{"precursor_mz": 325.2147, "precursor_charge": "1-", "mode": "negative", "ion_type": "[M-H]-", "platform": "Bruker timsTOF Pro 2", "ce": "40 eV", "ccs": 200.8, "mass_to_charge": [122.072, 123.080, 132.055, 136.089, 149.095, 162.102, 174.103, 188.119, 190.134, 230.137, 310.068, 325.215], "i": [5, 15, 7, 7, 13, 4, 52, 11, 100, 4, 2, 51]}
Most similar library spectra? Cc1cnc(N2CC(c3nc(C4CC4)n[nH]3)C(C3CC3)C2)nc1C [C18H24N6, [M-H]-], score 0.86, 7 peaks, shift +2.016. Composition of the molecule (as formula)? C18H26N6. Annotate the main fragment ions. 190.134 C11H16N3-, 188.119 C11H14N3-, 174.103 C10H12N3-, 149.095 C8H11N3-, 136.089 C7H10N3-, 132.055 C7H6N3-, 123.080 C6H9N3-, 122.072 C6H8N3-. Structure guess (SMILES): Cc1cnc(C)c(N2CC(c3nc(C(C)C)n[nH]3)C(C3CC3)C2)n1.
